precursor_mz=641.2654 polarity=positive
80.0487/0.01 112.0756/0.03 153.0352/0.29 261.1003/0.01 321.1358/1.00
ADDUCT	[2M+H]+
FORMULA	C15H17FN4O3
FRAGMENTS	321.1358 C15H18FN4O3+, 153.0352 C8H6FO2+, 112.0756 C6H10NO+
SMILES	COC1CN(C(=O)c2ccc(CO)c(F)c2)CC1c1c[nH]nn1
INSTRUMENT	Bruker timsTOF Pro 2
COLLISION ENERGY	40 eV
CCS	240.1
